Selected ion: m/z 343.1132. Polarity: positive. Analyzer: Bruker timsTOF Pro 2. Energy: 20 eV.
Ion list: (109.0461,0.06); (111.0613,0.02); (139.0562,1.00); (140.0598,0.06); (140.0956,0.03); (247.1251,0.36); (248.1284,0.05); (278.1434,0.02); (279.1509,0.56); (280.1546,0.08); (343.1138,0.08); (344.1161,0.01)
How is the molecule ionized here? [M+H]+
Predicted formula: C15H19FN2O4S
Report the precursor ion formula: C15H20FN2O4S+
Write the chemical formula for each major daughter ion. 140.0956 C7H12N2O+; 139.0562 C8H8FO+; 109.0461 C7H6F+
Putative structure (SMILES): O(C)c1ccc(F)cc1CS(=O)(=O)Cc1nnc(C(C)(C)C)o1
